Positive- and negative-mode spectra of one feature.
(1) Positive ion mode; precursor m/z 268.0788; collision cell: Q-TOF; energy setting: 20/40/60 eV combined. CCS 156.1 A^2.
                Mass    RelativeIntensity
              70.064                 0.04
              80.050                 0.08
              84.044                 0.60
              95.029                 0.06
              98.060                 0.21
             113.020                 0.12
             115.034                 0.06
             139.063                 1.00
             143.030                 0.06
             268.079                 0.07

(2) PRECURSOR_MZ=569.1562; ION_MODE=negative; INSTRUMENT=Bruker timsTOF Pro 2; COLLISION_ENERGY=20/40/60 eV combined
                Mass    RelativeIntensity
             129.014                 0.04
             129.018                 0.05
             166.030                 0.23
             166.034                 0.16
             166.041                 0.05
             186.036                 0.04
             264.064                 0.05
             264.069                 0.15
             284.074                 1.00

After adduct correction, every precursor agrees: 285.0821 from 268.0788 as [M+H-H2O]+, 285.0817 from 569.1562 as [2M-H]-.
Assigned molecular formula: C13H13F2NO4. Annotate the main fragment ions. from the [2M-H]- precursor, 284.074 C13H12F2NO4-. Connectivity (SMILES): O=C(COc1ccc(F)cc1F)NC1CC(C(=O)O)C1.
